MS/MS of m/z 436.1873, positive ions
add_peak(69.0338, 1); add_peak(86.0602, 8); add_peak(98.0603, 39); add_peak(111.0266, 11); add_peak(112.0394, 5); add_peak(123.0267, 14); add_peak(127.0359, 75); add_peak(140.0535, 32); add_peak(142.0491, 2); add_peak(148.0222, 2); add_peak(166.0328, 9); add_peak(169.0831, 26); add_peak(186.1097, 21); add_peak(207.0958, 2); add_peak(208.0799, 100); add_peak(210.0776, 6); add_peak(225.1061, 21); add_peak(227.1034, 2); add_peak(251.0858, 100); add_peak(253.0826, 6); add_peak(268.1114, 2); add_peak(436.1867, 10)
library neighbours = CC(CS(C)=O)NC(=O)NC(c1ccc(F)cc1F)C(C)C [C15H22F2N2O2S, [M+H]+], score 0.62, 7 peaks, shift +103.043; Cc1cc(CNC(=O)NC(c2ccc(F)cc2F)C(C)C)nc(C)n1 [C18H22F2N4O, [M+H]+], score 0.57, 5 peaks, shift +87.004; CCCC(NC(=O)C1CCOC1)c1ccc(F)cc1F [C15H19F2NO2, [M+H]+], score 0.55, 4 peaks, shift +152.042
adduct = [M+H]+
neutral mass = 435.1792
candidate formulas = C22H27F2N3O2S (+1.9 ppm), C19H31ClF5NS (+3.3 ppm), C16H27ClF5N5O (-5.5 ppm), C27H27F2NS (-7.4 ppm); 162 CHNOPSFCl formulas within 10 ppm
formula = C22H27F2N3O2S
fragments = 225.1061 C11H17N2OS+, 186.1097 C10H14F2N+, 169.0831 C10H11F2+, 127.0359 C7H5F2+, 98.0603 C5H8NO+
smiles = CCCC(NC(=O)NCCCC(=O)N1CCc2sccc2C1)c1ccc(F)cc1F
instrument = Bruker timsTOF Pro 2
collision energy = 20/40/60 eV combined
ccs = 210.6
